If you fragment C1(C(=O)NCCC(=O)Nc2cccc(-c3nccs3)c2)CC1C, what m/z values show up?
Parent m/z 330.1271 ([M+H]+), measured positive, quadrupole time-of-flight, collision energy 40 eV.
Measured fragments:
m/e:
83.0497; 177.0487; 112.0762; 231.0592; 154.0869; 213.0489; 160.0217; 203.0286; 201.0486; 219.0586; 175.0335
Relative intensity:
1.00; 0.98; 0.16; 0.12; 0.12; 0.06; 0.05; 0.04; 0.04; 0.03; 0.02
ann:
C5H7O+; C9H9N2S+; C6H10NO+; C12H11N2OS+; C8H12NO2+; C12H9N2S+; C9H6NS+; C10H7N2OS+; C11H9N2S+; C11H11N2OS+; C9H7N2S+
